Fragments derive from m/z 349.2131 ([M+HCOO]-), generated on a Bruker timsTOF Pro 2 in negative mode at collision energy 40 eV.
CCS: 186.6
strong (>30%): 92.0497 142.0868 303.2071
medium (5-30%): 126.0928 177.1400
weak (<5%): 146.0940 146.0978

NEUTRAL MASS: 304.2151
FORMULA: C18H28N2O2
PRECURSOR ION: C19H29N2O4-
FRAGMENTS: 303.2071 C18H27N2O2-; 177.1400 C11H17N2-; 142.0868 C7H12NO2-; 126.0928 C7H12NO-; 92.0497 C6H6N-
NEUTRAL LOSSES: CH2O2 (formic acid from the adduct) to 303.2071
SMILES: CC(C)C(CNC(=O)C1CCOCC1C)Nc1ccccc1
